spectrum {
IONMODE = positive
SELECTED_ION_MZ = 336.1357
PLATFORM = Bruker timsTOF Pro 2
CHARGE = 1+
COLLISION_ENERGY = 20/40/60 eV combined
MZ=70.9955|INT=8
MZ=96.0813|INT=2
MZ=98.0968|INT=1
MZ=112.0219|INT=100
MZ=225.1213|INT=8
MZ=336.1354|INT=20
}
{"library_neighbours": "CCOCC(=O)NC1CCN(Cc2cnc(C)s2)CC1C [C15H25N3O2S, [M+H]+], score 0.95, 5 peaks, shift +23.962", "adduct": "[M+H]+", "formula": "C14H20F3N3OS", "fragments": "225.1213 C9H16F3N2O+; 112.0219 C5H6NS+", "smiles": "FC(F)(F)CC(=O)NC1CCN(Cc2cnc(C)s2)CC1C"}
